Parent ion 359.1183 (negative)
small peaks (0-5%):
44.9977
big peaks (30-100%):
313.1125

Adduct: [M+HCOO]-
Neutral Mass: 314.1197
Formula: C15H20ClFN2O2
Groups: amide; alcohol; tertiary amine; benzene ring; piperidine; aryl fluoride; aryl chloride
Smiles: O=C(NC(CO)CN1CCCCC1)c1cc(F)cc(Cl)c1
Instrument: Orbitrap ID-X
Collision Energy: NCE 15
